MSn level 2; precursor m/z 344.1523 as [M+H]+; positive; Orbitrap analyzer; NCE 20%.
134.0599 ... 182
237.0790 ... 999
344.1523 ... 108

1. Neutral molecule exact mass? 343.1451
2. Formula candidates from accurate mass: C19H22ClN3O (-0.3 ppm), C16H25NO5S (-0.9 ppm), C14H19F2N5O3 (-1.7 ppm); 24 CHNOPSFCl formulas within 5 ppm
3. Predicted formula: C19H22ClN3O
4. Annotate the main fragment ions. 237.0790 C12H14ClN2O+, 134.0599 C8H8NO+
5. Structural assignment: Cc1ccc(N2CCN(C(=O)N(C)c3ccccc3)CC2)cc1Cl
